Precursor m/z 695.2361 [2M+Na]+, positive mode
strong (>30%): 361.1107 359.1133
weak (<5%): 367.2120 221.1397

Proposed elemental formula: C17H21ClN2O3
Note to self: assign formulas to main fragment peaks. 359.1133 C17H21ClN2NaO3+
Which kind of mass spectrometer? Bruker timsTOF Pro 2
Energy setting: 40 eV
CCS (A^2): 265.0
